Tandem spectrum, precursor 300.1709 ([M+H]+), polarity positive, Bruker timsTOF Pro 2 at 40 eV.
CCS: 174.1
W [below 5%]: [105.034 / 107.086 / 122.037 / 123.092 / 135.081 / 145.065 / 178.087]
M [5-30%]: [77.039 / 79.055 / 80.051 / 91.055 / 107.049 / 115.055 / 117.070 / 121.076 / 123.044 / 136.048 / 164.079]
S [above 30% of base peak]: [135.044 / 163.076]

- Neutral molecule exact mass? 299.1634
- Fragment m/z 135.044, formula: C8H7O2+
- Proposed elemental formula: C17H21N3O2
- Degrees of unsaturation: 9
- Structural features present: secondary amine, benzene ring, pyrimidine
- Which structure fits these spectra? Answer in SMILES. Cc1ncc(CNCc2cccc3c2OCCCO3)c(C)n1
